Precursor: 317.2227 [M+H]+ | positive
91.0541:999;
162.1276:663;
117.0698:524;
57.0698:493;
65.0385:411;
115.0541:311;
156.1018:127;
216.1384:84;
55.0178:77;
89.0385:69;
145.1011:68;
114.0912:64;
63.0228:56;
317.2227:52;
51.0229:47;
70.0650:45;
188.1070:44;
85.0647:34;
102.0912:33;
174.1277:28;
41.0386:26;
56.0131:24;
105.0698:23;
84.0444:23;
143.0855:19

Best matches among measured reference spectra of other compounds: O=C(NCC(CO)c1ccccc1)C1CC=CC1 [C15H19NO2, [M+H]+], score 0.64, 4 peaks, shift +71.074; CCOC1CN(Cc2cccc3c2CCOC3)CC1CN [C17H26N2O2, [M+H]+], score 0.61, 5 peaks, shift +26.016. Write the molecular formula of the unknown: C19H28N2O2. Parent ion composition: C19H29N2O2+. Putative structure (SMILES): CC(C)(C)C(=O)NCCC(=O)N1CCCC1Cc1ccccc1. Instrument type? Orbitrap ID-X, MSn scans merged into one pseudo-MS2. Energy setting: stepped or merged NCE 20/30/40/60.
